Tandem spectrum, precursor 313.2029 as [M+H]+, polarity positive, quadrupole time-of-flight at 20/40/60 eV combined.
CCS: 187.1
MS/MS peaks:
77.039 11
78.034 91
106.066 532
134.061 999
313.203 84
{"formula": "C18H24N4O", "smiles": "CC(C)(C)c1cc2n(n1)CCN(C(=O)CCc1ccccn1)C2"}
